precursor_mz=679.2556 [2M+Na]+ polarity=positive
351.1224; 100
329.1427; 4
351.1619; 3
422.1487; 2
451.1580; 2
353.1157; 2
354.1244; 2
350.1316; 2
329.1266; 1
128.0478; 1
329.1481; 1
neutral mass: 328.1336
formula: C17H17FN4O2
fragments: 351.1224 C17H17FN4NaO2+
groups: amide; benzene ring; aryl fluoride
smiles: CCCOc1cc(F)ccc1NC(=O)c1ccc2c(c1)nnn2C
instrument: Bruker timsTOF Pro 2
collision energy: stepped 20/40/60 eV
ccs: 254.7
